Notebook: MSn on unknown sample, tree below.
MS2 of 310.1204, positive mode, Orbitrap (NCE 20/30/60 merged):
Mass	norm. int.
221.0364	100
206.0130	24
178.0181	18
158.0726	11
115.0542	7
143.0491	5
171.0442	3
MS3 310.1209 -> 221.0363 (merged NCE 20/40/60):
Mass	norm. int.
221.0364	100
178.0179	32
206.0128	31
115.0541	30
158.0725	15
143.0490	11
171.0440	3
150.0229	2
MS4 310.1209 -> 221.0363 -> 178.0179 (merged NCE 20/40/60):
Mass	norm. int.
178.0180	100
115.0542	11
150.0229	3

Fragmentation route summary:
C16H21ClNO3+ -(C4H11NO)-> C12H10ClO2+ -(C2H3O)-> C10H7ClO+
- How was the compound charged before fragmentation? [M+H]+
- Elemental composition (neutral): C16H20ClNO3
- Enter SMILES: CCC(CO)NCc1ccc(-c2ccc(OC)c(Cl)c2)o1
